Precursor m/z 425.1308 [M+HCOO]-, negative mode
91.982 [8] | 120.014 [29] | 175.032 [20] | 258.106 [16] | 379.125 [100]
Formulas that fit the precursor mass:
C17H21FN4O3S (+2.0 ppm), C11H22FN8O2PS (+4.7 ppm), C19H24O6S (+8.5 ppm), C16H26ClF5S (-10.0 ppm); 131 CHNOPSFCl formulas within 10 ppm
Molecular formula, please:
C17H21FN4O3S
What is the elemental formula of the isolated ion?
C18H22FN4O5S-
Fragment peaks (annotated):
379.125 C17H20FN4O3S-, 258.106 C14H13FN3O-, 175.032 C9H4FN2O-, 120.014 C3H6NO2S-, 91.982 CH2NO2S-
Resolved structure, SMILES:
N#Cc1ccc(CNC(=O)N2CCCC(N3CCCS3(=O)=O)C2)cc1F
Instrument:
Bruker timsTOF Pro 2
Which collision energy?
stepped 20/40/60 eV
CCS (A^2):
195.0
